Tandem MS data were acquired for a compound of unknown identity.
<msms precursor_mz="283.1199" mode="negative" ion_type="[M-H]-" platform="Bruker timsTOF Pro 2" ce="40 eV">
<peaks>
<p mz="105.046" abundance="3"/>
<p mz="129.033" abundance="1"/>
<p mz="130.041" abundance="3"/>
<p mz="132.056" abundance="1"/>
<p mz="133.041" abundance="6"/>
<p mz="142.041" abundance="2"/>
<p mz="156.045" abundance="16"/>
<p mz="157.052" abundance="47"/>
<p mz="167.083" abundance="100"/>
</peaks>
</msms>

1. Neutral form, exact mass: 284.1273
2. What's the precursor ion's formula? C15H15N4O2-
3. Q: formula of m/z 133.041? C7H5N2O-
4. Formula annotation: C15H16N4O2
5. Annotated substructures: pyridine
6. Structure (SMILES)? CC1(C)CCC(c2nc(-c3nccc4[nH]ccc34)no2)O1
7. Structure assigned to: 5-(5,5-dimethyloxolan-2-yl)-3-{1H-pyrrolo[3,2-c]pyridin-4-yl}-1,2,4-oxadiazole
